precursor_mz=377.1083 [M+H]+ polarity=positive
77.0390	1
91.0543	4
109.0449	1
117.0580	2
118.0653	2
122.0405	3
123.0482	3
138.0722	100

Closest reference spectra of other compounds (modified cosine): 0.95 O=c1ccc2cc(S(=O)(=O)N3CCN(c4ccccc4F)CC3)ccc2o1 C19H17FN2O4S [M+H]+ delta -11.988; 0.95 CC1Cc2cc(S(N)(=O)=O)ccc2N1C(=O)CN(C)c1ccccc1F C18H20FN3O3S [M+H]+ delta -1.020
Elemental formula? C17H17FN4O3S
Major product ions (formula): 138.0722 C8H9FN+
Known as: 1-(2-fluorophenyl)-4-({3-methyl-[1,2]oxazolo[5,4-b]pyridin-5-yl}sulfonyl)piperazine
SMILES: C1CN(S(=O)(=O)c2cnc3onc(C)c3c2)CCN1c1ccccc1F
Instrument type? Bruker timsTOF Pro 2
Collision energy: 60 eV
CCS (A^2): 187.1
